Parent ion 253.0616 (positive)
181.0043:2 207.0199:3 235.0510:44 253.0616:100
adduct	[M+H]+
candidate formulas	C9H11F3N2OS (-0.4 ppm), C7H8N8OS (+0.6 ppm), C8H13ClF4O2 (+1.2 ppm), C6H10ClFN6O2 (+2.2 ppm), C12H10F2N2S (+4.2 ppm); 14 CHNOPSFCl formulas within 5 ppm
formula	C9H11F3N2OS
groups	alcohol, piperidine, thiazole, trifluoromethyl
smiles	OC1CCCN(c2ncc(C(F)(F)F)s2)C1
instrument	Orbitrap ID-X
collision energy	NCE 20
